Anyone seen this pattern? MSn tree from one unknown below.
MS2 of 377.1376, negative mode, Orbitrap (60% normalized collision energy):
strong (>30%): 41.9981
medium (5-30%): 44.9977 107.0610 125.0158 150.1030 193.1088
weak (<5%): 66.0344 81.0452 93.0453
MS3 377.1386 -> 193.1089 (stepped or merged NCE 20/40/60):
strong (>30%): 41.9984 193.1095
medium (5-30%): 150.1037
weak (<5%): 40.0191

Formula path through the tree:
C18H22ClN4O3- -(C9H9ClO2)-> C9H13N4O-
Fragmented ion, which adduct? [M+HCOO]-. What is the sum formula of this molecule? C17H21ClN4O. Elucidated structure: c1cc(CCNC(=O)c2cc(C3CCCN3C)[nH]n2)ccc1Cl.
